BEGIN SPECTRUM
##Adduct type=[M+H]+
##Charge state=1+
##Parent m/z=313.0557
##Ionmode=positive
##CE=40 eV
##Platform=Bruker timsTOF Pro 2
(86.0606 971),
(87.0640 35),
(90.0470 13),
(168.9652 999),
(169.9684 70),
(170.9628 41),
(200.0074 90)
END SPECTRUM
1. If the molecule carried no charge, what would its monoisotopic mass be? 312.0473
2. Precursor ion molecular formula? C13H18BrN2O2+
3. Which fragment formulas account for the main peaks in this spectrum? 200.0074 C8H11BrN+; 168.9652 C7H6Br+; 86.0606 C4H8NO+
4. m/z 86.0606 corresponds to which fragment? C4H8NO+
5. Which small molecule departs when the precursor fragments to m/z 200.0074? C5H7NO2
6. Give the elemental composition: C13H17BrN2O2
7. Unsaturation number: 6
8. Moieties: amide; secondary amine; benzene ring; morpholine; aryl bromide
9. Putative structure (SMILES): CN(Cc1ccccc1Br)C(=O)C1COCCN1
